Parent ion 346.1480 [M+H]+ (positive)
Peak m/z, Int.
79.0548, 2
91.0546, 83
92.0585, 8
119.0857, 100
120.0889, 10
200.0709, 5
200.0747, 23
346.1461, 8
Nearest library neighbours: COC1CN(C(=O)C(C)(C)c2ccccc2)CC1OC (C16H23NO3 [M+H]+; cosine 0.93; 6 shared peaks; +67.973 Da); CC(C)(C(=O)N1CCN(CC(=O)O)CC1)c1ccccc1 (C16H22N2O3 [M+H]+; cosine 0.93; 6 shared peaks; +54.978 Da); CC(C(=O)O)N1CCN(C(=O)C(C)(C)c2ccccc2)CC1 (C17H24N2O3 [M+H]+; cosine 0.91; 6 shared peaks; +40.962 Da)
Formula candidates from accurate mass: C12H23N7OS2 (+0.5 ppm), C19H23NO3S (+2.5 ppm), C14H21F2N5OS (-8.0 ppm), C14H27ClF2NO2P (-8.3 ppm); 58 CHNOPSFCl formulas within 10 ppm
Give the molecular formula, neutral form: C19H23NO3S
Q: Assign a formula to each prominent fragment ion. 200.0747 C9H14NO2S+; 119.0857 C9H11+; 91.0546 C7H7+
Give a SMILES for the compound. CC(C)(C(=O)NCCS(=O)(=O)Cc1ccccc1)c1ccccc1
Which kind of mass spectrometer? Bruker timsTOF Pro 2
CE: stepped 20/40/60 eV
Collision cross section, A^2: 182.3
